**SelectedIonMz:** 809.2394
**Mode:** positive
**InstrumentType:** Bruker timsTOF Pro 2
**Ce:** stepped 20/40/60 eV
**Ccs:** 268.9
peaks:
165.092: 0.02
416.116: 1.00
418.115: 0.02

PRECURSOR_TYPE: [2M+Na]+. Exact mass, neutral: 393.1246. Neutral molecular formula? C19H23NO6S. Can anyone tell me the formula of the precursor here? C38H46N2NaO12S2+. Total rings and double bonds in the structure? 9. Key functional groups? methoxy; sulfonamide; benzene ring. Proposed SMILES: COc1cc(C)c(CN(C)S(=O)(=O)c2ccc3c(c2)OCCO3)cc1OC.
